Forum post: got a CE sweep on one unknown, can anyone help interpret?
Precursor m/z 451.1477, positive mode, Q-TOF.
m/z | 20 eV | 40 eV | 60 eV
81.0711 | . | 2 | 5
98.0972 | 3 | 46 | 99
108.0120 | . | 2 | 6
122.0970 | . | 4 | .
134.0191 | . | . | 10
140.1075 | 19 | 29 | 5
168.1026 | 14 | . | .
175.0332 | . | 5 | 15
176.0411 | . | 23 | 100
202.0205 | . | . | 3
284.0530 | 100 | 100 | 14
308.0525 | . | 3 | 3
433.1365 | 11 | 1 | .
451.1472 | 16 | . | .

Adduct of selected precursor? [M+H]+
Write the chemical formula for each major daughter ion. 433.1365 C20H25N4O3S2+, 176.0411 C9H8N2S+, 175.0332 C9H7N2S+, 168.1026 C9H14NO2+, 140.1075 C8H14NO+, 98.0972 C6H12N+
Top-ranked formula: C20H26N4O4S2
What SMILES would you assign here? CC(=O)NC1(C(=O)Nc2nc(-c3ccc(S(=O)(=O)N(C)C)cc3)cs2)CCCCC1
